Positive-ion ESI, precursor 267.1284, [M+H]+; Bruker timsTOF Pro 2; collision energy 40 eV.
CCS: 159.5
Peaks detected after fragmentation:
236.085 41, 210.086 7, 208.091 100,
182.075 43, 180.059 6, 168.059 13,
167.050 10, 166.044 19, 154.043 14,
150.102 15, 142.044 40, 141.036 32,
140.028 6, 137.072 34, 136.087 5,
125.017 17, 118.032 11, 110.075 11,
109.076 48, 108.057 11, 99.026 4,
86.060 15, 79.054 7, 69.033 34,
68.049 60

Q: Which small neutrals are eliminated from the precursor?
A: CH5N (methylamine) to 236.085
Q: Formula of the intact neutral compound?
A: C12H18N4OS
Q: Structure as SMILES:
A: CNC(=O)C(C)Sc1nnc(C2CC2)n1C1CC1
